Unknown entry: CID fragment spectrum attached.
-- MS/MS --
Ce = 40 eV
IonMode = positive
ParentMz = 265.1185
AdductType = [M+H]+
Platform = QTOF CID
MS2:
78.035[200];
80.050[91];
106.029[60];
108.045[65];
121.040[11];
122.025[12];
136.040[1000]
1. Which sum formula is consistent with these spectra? C13H16N2O4
2. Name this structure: 3-(2-methoxypyridine-3-amido)cyclopentane-1-carboxylic acid
3. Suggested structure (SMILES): COc1ncccc1C(=O)NC1CCC(C(=O)O)C1
